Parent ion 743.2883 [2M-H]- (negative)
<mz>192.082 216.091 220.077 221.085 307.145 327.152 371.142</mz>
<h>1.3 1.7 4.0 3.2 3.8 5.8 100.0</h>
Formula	C20H21FN2O4
Precursor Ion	C40H41F2N4O8-
Groups	carboxylic acid; amide; tertiary amine; benzene ring; morpholine; aryl fluoride
Smiles	O=C(O)c1ccc(CNC(=O)C(c2ccccc2F)N2CCOCC2)cc1
Instrument	Bruker timsTOF Pro 2
Collision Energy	20/40/60 eV combined
Ccs	269.4
